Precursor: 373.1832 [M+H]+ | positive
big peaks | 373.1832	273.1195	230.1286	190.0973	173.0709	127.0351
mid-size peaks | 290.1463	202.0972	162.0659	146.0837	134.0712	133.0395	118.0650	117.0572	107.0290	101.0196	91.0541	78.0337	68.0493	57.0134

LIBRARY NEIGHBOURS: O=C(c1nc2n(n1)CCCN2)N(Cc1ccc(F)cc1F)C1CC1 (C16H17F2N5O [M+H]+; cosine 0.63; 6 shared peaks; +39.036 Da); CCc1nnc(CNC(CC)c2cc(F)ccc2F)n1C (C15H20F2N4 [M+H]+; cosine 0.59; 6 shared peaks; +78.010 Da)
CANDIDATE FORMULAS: C20H22F2N4O (-0.7 ppm), C15H28N6OS2 (-1.8 ppm), C22H26ClFN2 (-2.5 ppm), C13H19F3N10 (+3.5 ppm), C13H28N2O10 (+4.1 ppm); 35 CHNOPSFCl formulas within 5 ppm
FORMULA: C20H22F2N4O
FRAGMENTS: 290.1463 C16H18F2N3+, 273.1195 C16H15F2N2+, 230.1286 C13H16N3O+, 190.0973 C10H12N3O+, 173.0709 C10H9N2O+, 162.0659 C8H8N3O+, 127.0351 C7H5F2+, 118.0650 C8H8N+
GROUPS: amide; secondary amine; benzene ring; pyridine; pyrrolidine; aryl fluoride
SMILES: O=C(NC1CC1)c1ccc(N2CCC(NCc3ccc(F)c(F)c3)C2)nc1
NAME: N-CYCLOPROPYL-6-(3-{[(3,4-DIFLUOROPHENYL)METHYL]AMINO}PYRROLIDIN-1-YL)PYRIDINE-3-CARBOXAMIDE
INSTRUMENT: Orbitrap ID-X, MSn scans merged into one pseudo-MS2
COLLISION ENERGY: stepped or merged NCE 20/40/45/60
